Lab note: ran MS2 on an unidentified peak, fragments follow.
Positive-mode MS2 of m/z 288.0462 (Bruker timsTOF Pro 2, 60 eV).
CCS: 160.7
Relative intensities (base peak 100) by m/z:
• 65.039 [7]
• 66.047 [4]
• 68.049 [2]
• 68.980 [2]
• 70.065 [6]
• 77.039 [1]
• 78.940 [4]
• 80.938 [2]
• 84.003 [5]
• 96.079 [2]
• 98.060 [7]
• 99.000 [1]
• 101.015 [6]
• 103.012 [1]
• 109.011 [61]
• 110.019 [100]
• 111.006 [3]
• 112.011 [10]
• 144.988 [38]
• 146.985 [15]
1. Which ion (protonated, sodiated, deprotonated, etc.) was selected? [M+H]+
2. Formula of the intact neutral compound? C12H14ClNO3S
3. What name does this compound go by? 1-[2-(5-chlorothiophen-2-yl)propanoyl]pyrrolidine-3-carboxylic acid
4. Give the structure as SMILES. CC(C(=O)N1CCC(C(=O)O)C1)c1ccc(Cl)s1
